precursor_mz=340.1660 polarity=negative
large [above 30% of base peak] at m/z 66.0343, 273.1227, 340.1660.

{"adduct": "[M-H]-", "candidate_formulas": "C14H23F4N3O2 (+1.9 ppm), C19H23N3O3 (-1.9 ppm), C12H20FN9O2 (+2.6 ppm); 21 CHNOPSFCl formulas within 5 ppm", "formula": "C19H23N3O3", "rdbe": "10", "smiles": "Cc1c(OCC(=O)N2CCN(c3ccccc3)CC2)c(=O)ccn1C", "name": "1,2-dimethyl-3-(2-oxo-2-(4-phenylpiperazin-1-yl)ethoxy)pyridin-4(1H)-one", "instrument": "Orbitrap ID-X", "collision_energy": "20% (normalized)"}
